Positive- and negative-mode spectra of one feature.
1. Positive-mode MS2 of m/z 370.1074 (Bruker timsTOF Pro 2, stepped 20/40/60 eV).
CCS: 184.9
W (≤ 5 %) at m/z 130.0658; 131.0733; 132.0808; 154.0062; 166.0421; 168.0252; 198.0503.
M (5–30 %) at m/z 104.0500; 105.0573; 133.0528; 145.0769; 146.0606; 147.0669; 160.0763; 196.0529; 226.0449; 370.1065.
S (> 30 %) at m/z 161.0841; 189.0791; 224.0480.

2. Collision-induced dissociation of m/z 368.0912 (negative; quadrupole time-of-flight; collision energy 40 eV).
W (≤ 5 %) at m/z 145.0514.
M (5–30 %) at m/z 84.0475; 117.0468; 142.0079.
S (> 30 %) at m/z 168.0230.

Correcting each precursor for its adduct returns 369.1001 from 370.1074 as [M+H]+, 369.0985 from 368.0912 as [M-H]-.
FORMULA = C18H16ClN5O2
FRAGMENTS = from the [M+H]+ precursor, 224.0480 C11H11ClNO2+, 196.0529 C10H11ClNO+, 160.0763 C10H10NO+, 147.0669 C7H7N4+, 146.0606 C9H8NO+
SMILES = CC(C(=O)N1CCOc2c(Cl)cccc21)n1nnc(-c2ccccc2)n1
